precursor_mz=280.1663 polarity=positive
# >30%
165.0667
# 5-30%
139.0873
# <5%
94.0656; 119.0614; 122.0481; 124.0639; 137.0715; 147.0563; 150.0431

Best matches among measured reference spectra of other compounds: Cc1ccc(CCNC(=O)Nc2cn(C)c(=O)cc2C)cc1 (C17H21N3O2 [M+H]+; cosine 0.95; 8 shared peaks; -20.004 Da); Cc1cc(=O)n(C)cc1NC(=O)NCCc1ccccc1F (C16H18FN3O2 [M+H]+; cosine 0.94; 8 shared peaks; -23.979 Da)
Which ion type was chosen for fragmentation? [M+H]+
Neutral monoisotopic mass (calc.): 279.1583
What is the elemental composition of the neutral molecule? C14H21N3O3
Major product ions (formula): 165.0667 C8H9N2O2+; 139.0873 C7H11N2O+
Write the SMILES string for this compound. Cc1cc(=O)n(C)cc1NC(=O)NC(C)C1CCCO1
What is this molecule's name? 1-(1,4-dimethyl-6-oxo-1,6-dihydropyridin-3-yl)-3-[1-(oxolan-2-yl)ethyl]urea
Instrument: Bruker timsTOF Pro 2
Which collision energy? 40 eV
Collision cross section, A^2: 166.4
